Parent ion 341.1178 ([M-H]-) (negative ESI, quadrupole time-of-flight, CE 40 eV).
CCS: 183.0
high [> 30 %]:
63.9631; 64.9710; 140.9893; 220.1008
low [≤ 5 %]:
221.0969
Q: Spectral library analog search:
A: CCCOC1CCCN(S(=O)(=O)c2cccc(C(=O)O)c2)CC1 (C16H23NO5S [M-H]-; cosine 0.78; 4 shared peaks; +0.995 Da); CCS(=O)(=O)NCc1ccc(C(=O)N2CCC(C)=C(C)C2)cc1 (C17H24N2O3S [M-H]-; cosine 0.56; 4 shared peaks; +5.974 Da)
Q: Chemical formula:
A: C15H22N2O5S
Q: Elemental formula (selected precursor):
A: C15H21N2O5S-
Q: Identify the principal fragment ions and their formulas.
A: 140.9893 C5H3NO2S-; 64.9710 HO2S-; 63.9631 O2S-
Q: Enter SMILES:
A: O=S(=O)(c1ccc(C(=O)O)nc1)N1CCCC1(CCC)COC
Q: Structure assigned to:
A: 5-{[2-(methoxymethyl)-2-propylpyrrolidin-1-yl]sulfonyl}pyridine-2-carboxylic acid
